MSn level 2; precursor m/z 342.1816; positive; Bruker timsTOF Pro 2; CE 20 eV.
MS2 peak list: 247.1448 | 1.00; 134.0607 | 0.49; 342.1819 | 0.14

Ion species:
[M+H]+
Which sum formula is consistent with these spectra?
C19H23N3O3
Fragmentation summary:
247.1448 C14H19N2O2+; 134.0607 C8H8NO+
Which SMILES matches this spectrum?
c1ccncc1OCC1CC(OC)CN1C(=O)CCc1ccccn1
